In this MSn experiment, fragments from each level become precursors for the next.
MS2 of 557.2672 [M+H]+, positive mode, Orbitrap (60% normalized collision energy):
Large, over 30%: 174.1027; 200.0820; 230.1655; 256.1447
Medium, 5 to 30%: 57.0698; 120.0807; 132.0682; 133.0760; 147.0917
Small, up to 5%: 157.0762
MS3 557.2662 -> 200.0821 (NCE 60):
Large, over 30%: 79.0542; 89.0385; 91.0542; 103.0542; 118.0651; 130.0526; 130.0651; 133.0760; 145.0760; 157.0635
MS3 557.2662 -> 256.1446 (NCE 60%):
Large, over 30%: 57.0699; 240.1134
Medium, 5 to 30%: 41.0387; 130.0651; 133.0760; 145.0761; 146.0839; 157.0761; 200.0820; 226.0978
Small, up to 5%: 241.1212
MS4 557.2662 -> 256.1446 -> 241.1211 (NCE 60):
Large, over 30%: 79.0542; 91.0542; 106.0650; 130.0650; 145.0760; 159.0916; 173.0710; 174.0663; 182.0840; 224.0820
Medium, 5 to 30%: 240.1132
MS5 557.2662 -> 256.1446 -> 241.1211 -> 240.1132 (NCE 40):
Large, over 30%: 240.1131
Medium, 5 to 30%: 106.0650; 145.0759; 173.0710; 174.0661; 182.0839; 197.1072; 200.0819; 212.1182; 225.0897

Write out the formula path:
C31H34FN6O3+ -(C20H24FN3O2)-> C11H10N3O+
C31H34FN6O3+ -(C16H16FN3O2)-> C15H18N3O+ -(CH3)-> C14H15N3O+ -(H)-> C14H14N3O+
Q: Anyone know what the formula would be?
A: C31H33FN6O3
Q: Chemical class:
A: Organoheterocyclic compounds > Azoles > Pyrazoles
Q: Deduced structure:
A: Cc1ccc(-n2nc(C(C)(C)C)cc2NC(=O)NCc2cc(F)ccc2Oc2ccc3c(cnn3CCO)c2)cc1
Q: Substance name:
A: Pexmetinib
